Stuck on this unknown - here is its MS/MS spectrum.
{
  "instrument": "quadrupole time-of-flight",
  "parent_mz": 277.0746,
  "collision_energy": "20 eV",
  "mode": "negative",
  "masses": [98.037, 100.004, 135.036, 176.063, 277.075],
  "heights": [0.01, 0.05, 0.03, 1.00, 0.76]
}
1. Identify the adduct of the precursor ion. [M-H]-
2. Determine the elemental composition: C12H11FN4O3
3. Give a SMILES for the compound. Cc1nc(C(=O)NCC(=O)O)nn1-c1ccc(F)cc1
